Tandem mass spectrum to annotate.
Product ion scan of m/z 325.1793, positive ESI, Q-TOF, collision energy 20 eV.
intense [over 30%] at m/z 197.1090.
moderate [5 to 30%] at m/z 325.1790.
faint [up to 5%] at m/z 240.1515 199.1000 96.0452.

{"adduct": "[M+H]+", "neutral_mass": "324.1710", "precursor_ion": "C14H22FN6O2+", "fragments": "199.1000 C8H12FN4O+; 197.1090 C10H14FN2O+", "formula": "C14H21FN6O2", "rdbe": "7", "groups": "tertiary amine; pyrrolidine", "smiles": "Cc1cc(CN2CC(F)CC2CN(C)Cc2nc(=O)[nH][nH]2)on1"}
